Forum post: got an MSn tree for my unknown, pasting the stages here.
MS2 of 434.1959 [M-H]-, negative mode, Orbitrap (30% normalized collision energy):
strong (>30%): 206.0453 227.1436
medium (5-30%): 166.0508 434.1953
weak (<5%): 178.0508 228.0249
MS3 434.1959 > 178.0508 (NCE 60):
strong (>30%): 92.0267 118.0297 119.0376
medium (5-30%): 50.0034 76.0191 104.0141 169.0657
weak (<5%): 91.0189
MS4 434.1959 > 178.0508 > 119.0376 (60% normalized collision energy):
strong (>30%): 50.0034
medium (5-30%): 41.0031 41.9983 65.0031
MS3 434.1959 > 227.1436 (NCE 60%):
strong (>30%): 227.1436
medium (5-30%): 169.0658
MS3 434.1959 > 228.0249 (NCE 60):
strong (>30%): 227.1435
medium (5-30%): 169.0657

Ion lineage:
C26H28NO5- -(C17H20O2)-> C9H8NO3- -(C2H3O2)-> C7H5NO-
C26H28NO5- -(C10H9NO4)-> C16H19O-
1. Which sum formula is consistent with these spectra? C26H29NO5
2. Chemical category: Benzene and substituted derivatives / Benzoic acids and derivatives
3. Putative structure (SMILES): C(=O)(OC)c1ccc(O)c(NC(=O)COc2ccc(C34CC5CC(CC(C5)C3)C4)cc2)c1
